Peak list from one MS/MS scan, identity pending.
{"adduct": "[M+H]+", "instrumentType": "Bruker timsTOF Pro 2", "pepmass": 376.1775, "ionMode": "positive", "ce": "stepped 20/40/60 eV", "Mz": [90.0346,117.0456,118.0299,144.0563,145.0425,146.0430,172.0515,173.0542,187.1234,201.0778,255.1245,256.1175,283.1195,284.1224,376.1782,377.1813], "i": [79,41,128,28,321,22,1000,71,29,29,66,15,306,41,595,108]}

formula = C21H21N5O2
smiles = O=C(Nc1ccccc1)C1CCCN(C(=O)c2ccc(-n3cncn3)cc2)C1
